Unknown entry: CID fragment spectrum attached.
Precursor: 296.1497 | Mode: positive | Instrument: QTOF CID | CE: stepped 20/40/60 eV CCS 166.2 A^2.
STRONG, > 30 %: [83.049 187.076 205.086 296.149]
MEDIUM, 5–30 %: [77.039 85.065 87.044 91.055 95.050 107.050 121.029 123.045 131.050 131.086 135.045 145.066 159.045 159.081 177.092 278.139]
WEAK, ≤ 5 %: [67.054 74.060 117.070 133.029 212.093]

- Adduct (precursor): [M+H]+
- Formula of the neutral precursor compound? C15H21NO5
- Structure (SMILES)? O=C(NCC(O)CO)c1ccccc1OCC1CCCO1
- Compound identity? N-(2,3-dihydroxypropyl)-2-[(oxolan-2-yl)methoxy]benzamide
